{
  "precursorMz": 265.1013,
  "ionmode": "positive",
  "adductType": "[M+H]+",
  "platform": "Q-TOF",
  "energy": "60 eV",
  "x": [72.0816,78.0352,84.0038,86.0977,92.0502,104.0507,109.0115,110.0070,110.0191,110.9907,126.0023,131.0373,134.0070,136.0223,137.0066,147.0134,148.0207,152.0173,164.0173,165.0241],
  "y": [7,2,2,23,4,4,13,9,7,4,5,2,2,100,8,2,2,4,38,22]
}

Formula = C13H16N2O2S
Rdbe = 7
Groups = amide, pyridine, thiophene
Smiles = CCN(CC)C(=O)Cn1ccc(=O)c2sccc21
Name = N,N-diethyl-2-{7-oxo-4H,7H-thieno[3,2-b]pyridin-4-yl}acetamide
